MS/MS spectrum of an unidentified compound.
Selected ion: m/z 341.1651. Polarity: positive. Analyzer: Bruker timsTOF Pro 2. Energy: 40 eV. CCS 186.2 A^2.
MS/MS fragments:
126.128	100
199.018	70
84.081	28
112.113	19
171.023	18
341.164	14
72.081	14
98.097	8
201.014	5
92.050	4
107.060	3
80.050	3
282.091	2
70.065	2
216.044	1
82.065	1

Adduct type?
[M+H]+
Neutral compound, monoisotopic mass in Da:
340.1569
What's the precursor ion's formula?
C15H25N4O3S+
Annotate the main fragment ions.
126.128 C8H16N+; 112.113 C7H14N+; 107.060 C6H7N2+; 98.097 C6H12N+; 92.050 C6H6N+; 84.081 C5H10N+; 72.081 C4H10N+
Composition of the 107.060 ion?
C6H7N2+
Anyone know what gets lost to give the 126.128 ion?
C7H9N3O3S
Based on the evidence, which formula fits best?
C15H24N4O3S
In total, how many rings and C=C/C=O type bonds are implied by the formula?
6
Present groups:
amide; tertiary amine; sulfonamide; pyridine; pyrrolidine
Any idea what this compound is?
2-methyl-N-{[(2S)-1-propylpyrrolidin-2-yl]methyl}-5-sulfamoylpyridine-3-carboxamide
Structure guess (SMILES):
CCCN1CCCC1CNC(=O)c1cc(S(N)(=O)=O)cnc1C
